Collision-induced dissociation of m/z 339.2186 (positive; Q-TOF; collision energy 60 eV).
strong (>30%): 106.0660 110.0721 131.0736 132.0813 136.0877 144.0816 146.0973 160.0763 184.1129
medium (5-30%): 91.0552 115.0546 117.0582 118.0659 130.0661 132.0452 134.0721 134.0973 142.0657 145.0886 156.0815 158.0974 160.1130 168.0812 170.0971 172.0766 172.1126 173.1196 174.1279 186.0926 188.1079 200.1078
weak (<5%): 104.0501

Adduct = [M+H]+
Formula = C20H26N4O
Precursor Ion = C20H27N4O+
Fragments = 184.1129 C13H14N+; 146.0973 C10H12N+; 144.0816 C10H10N+; 136.0877 C7H10N3+; 132.0813 C9H10N+; 131.0736 C9H9N+; 110.0721 C5H8N3+; 106.0660 C7H8N+
Rdbe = 10
Smiles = Cc1nc2n(n1)CC(C(=O)N1CCCc3cccc(C(C)C)c31)CC2
